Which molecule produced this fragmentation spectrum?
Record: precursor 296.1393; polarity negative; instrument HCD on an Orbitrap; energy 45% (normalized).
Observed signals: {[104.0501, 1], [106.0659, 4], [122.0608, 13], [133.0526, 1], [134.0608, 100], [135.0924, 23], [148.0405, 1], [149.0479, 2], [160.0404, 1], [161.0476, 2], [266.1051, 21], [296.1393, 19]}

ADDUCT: [M-H]-
FORMULA: C17H19N3O2
SMILES: CNCc1ccc(NC(=O)c2c[nH]c3c2C(=O)CCC3)cc1
